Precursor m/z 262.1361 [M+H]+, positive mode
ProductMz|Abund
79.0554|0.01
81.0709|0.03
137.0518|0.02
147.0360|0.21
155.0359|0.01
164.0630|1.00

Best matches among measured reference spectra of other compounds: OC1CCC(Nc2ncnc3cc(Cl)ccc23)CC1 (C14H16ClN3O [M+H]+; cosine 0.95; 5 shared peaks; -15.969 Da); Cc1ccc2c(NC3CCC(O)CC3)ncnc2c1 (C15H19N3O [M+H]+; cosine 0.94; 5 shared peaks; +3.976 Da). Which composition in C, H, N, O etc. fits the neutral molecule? C14H16FN3O. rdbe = 8. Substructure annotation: alcohol, benzene ring, pyrimidine, aryl fluoride. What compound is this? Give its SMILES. OC1CCC(Nc2ncnc3cccc(F)c23)CC1. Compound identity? 4-[(5-fluoroquinazolin-4-yl)amino]cyclohexan-1-ol. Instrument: Bruker timsTOF Pro 2. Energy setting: 40 eV.
